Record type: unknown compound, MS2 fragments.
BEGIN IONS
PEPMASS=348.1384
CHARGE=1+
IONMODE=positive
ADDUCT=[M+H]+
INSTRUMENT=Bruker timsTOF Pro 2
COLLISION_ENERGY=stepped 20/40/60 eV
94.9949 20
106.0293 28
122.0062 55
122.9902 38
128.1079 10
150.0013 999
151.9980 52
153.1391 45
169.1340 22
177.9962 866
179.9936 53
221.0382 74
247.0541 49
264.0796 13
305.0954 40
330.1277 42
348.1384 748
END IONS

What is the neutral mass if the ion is [M+H]+? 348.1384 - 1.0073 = 347.1311 Da.
72 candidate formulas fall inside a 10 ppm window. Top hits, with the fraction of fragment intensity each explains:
C11H20F3N3O6 +2.0 ppm, 87%
C17H21N3O3S +2.2 ppm, 93%
C12H22ClN7OS +4.7 ppm, 59%
C11H22N7O2PS +5.2 ppm, 95%
Rather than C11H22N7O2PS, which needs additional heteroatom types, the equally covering C17H21N3O3S is selected (+2.2 ppm, RDBE 9).
Going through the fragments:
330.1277 C17H20N3O2S+, loss of water (H2O)
247.0541 C12H11N2O2S+, loss of C5H11NO
221.0382 C10H9N2O2S+, loss of C7H13NO
177.9962 C8H4NO2S+, loss of C9H18N2O
153.1391 C9H17N2+, loss of C8H5NO3S
150.0013 C7H4NOS+, loss of C10H18N2O2
122.0062 C6H4NS+, loss of C11H18N2O3
Fragment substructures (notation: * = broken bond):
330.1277 *C1CCCC1N1CCN(C(=O)c2cnc(-c3ccco3)s2)CC1
247.0541 *CCN(CC*)C(=O)c1cnc(-c2ccco2)s1
177.9962 *C(=O)c1cnc(-c2ccco2)s1
153.1391 *C1CCCC1N1CCN(*)CC1
What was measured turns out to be c1ccoc1-c1ncc(C(=O)N2CCN(C3CCCC3O)CC2)s1, i.e. C17H21N3O3S.
